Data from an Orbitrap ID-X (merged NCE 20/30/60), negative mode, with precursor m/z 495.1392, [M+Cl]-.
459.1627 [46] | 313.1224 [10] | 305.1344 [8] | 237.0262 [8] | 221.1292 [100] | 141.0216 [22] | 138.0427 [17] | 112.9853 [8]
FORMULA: C23H29ClN4O2S
FRAGMENTS: 459.1627 C23H28ClN4O2S-, 237.0262 C11H10ClN2S-, 221.1292 C12H17N2O2-
SMILES: Cc1ncc(Cl)cc1NCc1ccc(C(=O)NC(CC2CCCC2)C(=O)NC2CC2)s1
